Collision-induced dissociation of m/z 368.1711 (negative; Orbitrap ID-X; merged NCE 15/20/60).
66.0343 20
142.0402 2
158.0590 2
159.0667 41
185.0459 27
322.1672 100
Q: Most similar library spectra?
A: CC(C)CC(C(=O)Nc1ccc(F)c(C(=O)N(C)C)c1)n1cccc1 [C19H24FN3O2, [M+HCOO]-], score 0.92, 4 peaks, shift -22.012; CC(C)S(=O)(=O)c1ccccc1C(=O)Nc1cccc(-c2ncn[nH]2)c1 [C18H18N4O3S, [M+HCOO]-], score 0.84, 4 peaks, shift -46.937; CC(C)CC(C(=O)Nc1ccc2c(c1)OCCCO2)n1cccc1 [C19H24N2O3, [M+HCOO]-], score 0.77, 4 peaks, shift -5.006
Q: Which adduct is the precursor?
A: [M+HCOO]-
Q: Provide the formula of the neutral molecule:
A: C18H21N5O
Q: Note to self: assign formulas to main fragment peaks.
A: 322.1672 C18H20N5O-; 185.0459 C9H5N4O-; 159.0667 C8H7N4-; 66.0343 C4H4N-
Q: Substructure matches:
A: amide; benzene ring
Q: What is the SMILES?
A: CC(C)CC(C(=O)Nc1cccc(-c2ncn[nH]2)c1)n1cccc1
